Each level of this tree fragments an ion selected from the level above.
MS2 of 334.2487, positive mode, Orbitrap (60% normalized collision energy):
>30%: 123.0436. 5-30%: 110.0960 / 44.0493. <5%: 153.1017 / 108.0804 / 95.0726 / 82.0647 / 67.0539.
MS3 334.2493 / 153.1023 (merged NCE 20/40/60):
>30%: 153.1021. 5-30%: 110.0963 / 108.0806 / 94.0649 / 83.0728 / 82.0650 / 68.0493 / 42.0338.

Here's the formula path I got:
C19H32N3O2+, minus C11H19NO gives C8H13N2O+
How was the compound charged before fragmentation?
[M+H]+
Candidate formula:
C19H31N3O2
2D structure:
o1c(C)cc(C)c1C(=O)NCC1(N2CCCCC2)CCN(C)CC1
